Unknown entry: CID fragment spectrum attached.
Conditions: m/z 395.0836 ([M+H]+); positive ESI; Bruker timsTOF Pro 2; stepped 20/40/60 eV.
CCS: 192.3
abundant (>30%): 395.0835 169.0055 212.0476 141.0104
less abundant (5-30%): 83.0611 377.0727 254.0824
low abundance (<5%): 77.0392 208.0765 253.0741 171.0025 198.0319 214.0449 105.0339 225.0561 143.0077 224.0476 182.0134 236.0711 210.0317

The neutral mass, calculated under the [M+H]+ assumption, is 395.0836 - 1.0073 = 394.0763 Da.
formula_candidates=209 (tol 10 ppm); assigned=C18H19ClN2O4S; error=+2.3 ppm; rdbe=10
The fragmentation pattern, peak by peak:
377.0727 C18H18ClN2O3S+, loss of water (H2O)
253.0741 C12H14ClN2O2+, loss of C6H6O2S
212.0476 C10H11ClNO2+, loss of C8H9NO2S
198.0319 C9H9ClNO2+, loss of C9H11NO2S
169.0055 C8H6ClO2+, loss of C10H14N2O2S
141.0104 C7H6ClO+, loss of C11H14N2O3S
83.0611 C4H7N2+, loss of C14H13ClO4S
77.0392 C6H5+, loss of C12H15ClN2O4S; phenyl
Fragment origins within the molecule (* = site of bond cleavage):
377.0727 *C(=O)c1ccc(CN2CCN(S(=O)(=O)c3ccccc3)CC2)cc1Cl
253.0741 *N1CCN(Cc2ccc(C(=O)O)c(Cl)c2)CC1
169.0055 *Cc1ccc(C(=O)O)c(Cl)c1
141.0104 *C(=O)c1ccc(*)cc1Cl
Assigned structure O=C(O)c1ccc(CN2CCN(S(=O)(=O)c3ccccc3)CC2)cc1Cl; molecular formula C18H19ClN2O4S.
